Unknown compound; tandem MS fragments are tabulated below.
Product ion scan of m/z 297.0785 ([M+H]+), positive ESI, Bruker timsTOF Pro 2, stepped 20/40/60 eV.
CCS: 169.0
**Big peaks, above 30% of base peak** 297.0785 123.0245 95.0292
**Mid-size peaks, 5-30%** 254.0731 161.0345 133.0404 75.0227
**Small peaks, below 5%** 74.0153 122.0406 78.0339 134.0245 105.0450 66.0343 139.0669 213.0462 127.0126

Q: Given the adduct [M+H]+, what is the neutral mass? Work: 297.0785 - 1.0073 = 296.0712 Da.
Of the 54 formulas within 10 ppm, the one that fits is C15H9FN4O2 (+0.9 ppm, RDBE 13).
The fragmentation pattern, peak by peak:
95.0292 C6H4F+, loss of C9H6N4O2
75.0227 C6H3+, loss of C9H7FN4O2
Spectrum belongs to 2-(4-fluorophenyl)-5-{3-methyl-[1,2]oxazolo[5,4-b]pyridin-5-yl}-1,3,4-oxadiazole (C15H9FN4O2); structure given as Cc1noc2ncc(-c3nnc(-c4ccc(F)cc4)o3)cc12.
